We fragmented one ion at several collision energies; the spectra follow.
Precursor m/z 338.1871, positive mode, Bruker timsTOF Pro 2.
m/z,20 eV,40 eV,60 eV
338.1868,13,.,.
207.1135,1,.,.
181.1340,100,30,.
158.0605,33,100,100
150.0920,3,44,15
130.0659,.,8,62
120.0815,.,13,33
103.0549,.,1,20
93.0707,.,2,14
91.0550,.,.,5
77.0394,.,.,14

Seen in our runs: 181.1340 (C10H17N2O+) tops the low-energy scan, 158.0605 (C10H8NO+) tops the high-energy scan.
1. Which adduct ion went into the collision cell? [M+H]+
2. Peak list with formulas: 181.1340 C10H17N2O+, 158.0605 C10H8NO+, 150.0920 C9H12NO+, 130.0659 C9H8N+, 120.0815 C8H10N+, 103.0549 C8H7+, 77.0394 C6H5+
3. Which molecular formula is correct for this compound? C20H23N3O2
4. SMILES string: COc1c(C)cnc(CN(C)C(=O)c2c(C)[nH]c3ccccc23)c1C
